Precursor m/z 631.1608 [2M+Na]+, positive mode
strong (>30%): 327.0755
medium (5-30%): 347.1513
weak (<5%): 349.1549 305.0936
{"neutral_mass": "304.0859", "formula": "C15H13FN2O4", "precursor_ion": "C30H26F2N4NaO8+", "fragments": "327.0755 C15H13FN2NaO4+", "instrument": "Bruker timsTOF Pro 2", "collision_energy": "20 eV", "ccs": "236.0"}
